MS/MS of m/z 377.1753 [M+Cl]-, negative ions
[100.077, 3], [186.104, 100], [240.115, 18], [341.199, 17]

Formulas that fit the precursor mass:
C19H26N4O2 (+0.9 ppm), C18H30O6 (+4.9 ppm), C11H31ClN8S (-6.4 ppm), C12H31FN6S2 (+6.8 ppm); 33 CHNOPSFCl formulas within 10 ppm
Top-ranked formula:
C19H26N4O2
Fragment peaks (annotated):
341.199 C19H25N4O2-, 186.104 C11H12N3-
Substructures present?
amide; benzene ring; pyrazole
In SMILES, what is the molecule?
c1(C)cc(C)nn1-c1cccc(NC(=O)CCNC(=O)C(C)(C)C)c1
Instrument:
Bruker timsTOF Pro 2
CE:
40 eV
Collision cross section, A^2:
280.3
